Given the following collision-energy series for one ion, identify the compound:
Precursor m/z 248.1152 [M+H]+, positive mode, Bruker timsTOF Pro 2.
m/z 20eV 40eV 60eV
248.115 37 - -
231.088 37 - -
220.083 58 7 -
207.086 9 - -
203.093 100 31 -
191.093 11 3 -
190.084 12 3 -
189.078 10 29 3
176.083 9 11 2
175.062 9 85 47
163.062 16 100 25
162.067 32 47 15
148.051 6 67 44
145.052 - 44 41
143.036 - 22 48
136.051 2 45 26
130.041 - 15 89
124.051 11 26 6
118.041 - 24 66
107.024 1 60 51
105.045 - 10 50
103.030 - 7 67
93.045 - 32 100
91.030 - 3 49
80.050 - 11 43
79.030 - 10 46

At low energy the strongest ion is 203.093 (C10H11N4O+), but at high energy 93.045 (C5H5N2+) outgrows it.
Q: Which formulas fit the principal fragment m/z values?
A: 231.088 C11H11N4O2+; 220.083 C9H10N5O2+; 203.093 C10H11N4O+; 191.093 C9H11N4O+; 189.078 C9H9N4O+; 175.062 C8H7N4O+; 163.062 C7H7N4O+; 148.051 C7H6N3O+
Q: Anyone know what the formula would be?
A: C11H13N5O2
Q: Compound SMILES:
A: C(N)(=O)CN(c1ncnc2onc(C)c12)C1CC1
Q: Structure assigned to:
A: 2-[cyclopropyl({3-methyl-[1,2]oxazolo[5,4-d]pyrimidin-4-yl})amino]acetamide
